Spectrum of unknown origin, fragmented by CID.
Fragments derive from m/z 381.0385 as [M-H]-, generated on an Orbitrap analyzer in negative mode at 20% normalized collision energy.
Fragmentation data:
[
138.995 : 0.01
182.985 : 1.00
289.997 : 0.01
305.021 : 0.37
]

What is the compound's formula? C17H15ClO8. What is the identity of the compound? Isodihydromaldoxin. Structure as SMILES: COC(=O)c1cc(O)cc(OC)c1Oc1cc(C)c(Cl)c(O)c1C(=O)O.
